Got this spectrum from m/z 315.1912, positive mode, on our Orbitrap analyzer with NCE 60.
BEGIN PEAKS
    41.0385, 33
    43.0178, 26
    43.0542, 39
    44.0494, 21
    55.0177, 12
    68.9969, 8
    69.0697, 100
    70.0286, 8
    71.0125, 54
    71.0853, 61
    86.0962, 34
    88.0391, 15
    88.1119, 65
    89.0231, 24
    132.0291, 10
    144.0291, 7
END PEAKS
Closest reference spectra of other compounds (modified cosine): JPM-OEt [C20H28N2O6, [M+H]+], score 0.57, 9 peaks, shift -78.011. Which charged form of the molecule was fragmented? [M+H]+. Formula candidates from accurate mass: C13H28F2N2O2S (-0.1 ppm), C15H26N2O5 (-0.8 ppm), C9H27N6O4P (+2.5 ppm), C15H29ClF2O2 (+4.8 ppm); 11 CHNOPSFCl formulas within 5 ppm. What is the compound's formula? C15H26N2O5. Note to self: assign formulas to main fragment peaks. 88.1119 C5H14N+, 86.0962 C5H12N+, 71.0853 C5H11+, 71.0125 C3H3O2+, 69.0697 C5H9+, 43.0542 C3H7+, 43.0178 C2H3O+, 41.0385 C3H5+. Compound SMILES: CC(C)CCNC(=O)C(CC(C)C)NC(=O)C1OC1C(=O)O. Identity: e-64c.
